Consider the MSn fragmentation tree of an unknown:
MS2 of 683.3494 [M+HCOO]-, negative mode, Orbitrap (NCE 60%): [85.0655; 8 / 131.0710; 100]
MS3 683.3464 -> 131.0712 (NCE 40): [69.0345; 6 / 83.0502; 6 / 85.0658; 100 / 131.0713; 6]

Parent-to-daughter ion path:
C31H55O16- -(C25H44O13)-> C6H11O3-
Neutral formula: C30H54O14. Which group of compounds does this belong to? Peptidomimetics / Depsipeptides. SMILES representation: CCC(C)C(O)C(=O)OC(C(=O)OC(C(=O)OC(C(=O)OCC(O)C(O)C(O)C(O)CO)C(C)CC)C(C)CC)C(C)CC.
